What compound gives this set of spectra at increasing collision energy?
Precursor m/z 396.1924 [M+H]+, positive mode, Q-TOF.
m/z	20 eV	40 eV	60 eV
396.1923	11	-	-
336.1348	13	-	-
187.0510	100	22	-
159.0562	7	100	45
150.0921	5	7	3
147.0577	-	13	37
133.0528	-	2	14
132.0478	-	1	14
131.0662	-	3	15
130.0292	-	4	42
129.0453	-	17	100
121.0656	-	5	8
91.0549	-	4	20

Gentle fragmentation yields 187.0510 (C10H7N2O2+) as the main ion, while stronger fragmentation makes 129.0453 (C8H5N2+) the main ion.
What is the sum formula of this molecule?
C22H25N3O4
Report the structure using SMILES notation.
COc1ccccc1C(CNC(=O)Cn1cnc2ccccc2c1=O)OC(C)C
